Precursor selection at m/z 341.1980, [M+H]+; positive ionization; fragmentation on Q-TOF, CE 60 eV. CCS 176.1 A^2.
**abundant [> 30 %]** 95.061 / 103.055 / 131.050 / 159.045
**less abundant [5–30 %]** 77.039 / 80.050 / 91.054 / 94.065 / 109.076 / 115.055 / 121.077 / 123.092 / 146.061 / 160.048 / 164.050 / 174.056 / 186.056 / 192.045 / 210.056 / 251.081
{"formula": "C19H24N4O2", "diagnostic_ions": "77.039 = phenyl", "smiles": "Cc1[nH]ncc1CCCNC(=O)c1oc2ccccc2c1CN(C)C"}
